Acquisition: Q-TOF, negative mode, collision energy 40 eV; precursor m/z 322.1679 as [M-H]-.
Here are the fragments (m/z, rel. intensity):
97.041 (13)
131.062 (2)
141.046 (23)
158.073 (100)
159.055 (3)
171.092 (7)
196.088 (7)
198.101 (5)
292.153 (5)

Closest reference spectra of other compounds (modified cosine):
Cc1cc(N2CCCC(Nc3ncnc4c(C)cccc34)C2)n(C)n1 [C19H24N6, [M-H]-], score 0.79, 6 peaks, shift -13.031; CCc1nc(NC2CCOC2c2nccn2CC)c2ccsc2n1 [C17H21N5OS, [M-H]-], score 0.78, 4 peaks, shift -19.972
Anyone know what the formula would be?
C18H21N5O
From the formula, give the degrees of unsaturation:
11
Which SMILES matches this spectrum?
CCn1ccnc1C1OCCC1Nc1ncnc2c(C)cccc12
